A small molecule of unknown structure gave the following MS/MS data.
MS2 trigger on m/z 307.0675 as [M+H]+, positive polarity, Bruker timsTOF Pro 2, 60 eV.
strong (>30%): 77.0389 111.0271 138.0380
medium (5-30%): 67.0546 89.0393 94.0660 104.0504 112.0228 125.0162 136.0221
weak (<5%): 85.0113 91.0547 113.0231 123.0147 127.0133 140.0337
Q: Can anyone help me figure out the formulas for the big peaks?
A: 138.0380 C7H8NS+; 136.0221 C7H6NS+; 125.0162 C5H5N2S+; 112.0228 C5H6NS+; 111.0271 C6H7S+; 104.0504 C7H6N+; 89.0393 C7H5+; 77.0389 C6H5+
Q: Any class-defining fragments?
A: 77.0389 = phenyl
Q: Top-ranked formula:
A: C15H15ClN2OS
Q: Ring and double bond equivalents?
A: 9
Q: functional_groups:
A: amide, benzene ring, thiazole, aryl chloride
Q: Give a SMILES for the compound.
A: Cc1cc(Cl)cc(C(=O)NC2CCc3ncsc3C2)c1
